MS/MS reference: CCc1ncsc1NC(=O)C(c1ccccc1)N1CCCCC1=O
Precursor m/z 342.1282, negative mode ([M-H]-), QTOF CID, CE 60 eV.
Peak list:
77.0401 68 C6H5-
81.0346 999 C5H5O-
83.0503 712 C5H7O-
97.9938 20 C3H2N2S-
100.0228 28 C4H6NS-
102.0350 23 C7H4N-
